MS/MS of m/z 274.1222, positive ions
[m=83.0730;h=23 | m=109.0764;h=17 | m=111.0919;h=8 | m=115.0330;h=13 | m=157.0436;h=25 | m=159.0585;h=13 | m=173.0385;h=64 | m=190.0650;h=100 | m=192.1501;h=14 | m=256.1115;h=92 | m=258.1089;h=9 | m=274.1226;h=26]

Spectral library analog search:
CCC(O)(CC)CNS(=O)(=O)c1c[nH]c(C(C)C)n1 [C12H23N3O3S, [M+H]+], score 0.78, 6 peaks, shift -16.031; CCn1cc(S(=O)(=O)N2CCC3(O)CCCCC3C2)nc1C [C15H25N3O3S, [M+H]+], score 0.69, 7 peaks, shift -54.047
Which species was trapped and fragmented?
[M+H]+
What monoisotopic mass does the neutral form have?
273.1147
Which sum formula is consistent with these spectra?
C11H19N3O3S
Give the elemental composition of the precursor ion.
C11H20N3O3S+
Note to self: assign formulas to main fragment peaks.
256.1115 C11H18N3O2S+; 190.0650 C6H12N3O2S+; 173.0385 C6H9N2O2S+; 157.0436 C6H9N2OS+; 83.0730 C5H9N+
Structural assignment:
CCn1cc(S(=O)(=O)NC2CC(C)(O)C2)nc1C
Which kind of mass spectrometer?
Bruker timsTOF Pro 2
Collision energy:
stepped 20/40/60 eV
CCS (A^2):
159.8
